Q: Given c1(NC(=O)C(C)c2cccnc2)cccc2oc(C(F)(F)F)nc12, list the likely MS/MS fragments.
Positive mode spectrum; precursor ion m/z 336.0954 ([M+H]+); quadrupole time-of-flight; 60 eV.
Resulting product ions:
Peak | m/e | I
1 | 77.039 | 10
2 | 78.035 | 16
3 | 79.042 | 10
4 | 79.055 | 5
5 | 80.050 | 4
6 | 106.066 | 100
7 | 134.053 | 5
Collision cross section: 175.1
